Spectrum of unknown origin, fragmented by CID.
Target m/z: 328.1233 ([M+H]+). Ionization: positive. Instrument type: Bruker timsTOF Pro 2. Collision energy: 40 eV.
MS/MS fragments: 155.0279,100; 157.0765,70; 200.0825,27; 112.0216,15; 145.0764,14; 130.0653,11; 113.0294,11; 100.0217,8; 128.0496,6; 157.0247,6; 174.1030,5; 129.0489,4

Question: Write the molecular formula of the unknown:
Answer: C16H17N5OS
Question: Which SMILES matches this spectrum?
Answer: Cc1ncsc1CNC(=O)NCc1cnn(-c2ccccc2)c1
